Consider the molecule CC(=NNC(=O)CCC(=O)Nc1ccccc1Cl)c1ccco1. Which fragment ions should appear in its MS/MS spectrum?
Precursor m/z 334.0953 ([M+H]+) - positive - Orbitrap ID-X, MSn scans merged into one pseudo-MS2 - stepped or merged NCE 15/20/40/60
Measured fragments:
strong (>30%): 108.0442 [C6H6NO+] 207.0765 [C10H11N2O3+]
medium (5-30%): 53.0386 55.0178 [C3H3O+] 65.0385 80.0493 [C5H6N+] 93.0333 [C6H5O+] 125.0708 [C6H9N2O+] 139.0500 [C6H7N2O2+] 210.0317 [C10H9ClNO2+] 334.0966
weak (<5%): 81.0333 85.0395 [C3H5N2O+] 111.0551 [C5H7N2O+] 126.0103 [C6H5ClN+] 154.0053 [C7H5ClNO+]
